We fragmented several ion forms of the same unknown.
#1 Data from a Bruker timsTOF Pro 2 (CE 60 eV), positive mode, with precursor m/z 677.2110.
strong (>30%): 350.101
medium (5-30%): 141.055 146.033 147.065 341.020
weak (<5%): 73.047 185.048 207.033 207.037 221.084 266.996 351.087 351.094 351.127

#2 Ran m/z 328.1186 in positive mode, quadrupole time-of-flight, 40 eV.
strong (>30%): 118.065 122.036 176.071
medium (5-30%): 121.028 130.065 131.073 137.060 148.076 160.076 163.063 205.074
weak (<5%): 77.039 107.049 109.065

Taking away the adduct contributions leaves 327.1109 from 677.2110 as [2M+Na]+, 327.1113 from 328.1186 as [M+H]+.
Elemental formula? C18H17NO5
MS2 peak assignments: from the [2M+Na]+ precursor, 350.101 C18H17NNaO5+
Connectivity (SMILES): COc1ccccc1OCC(=O)N1CC(C(=O)O)c2ccccc21
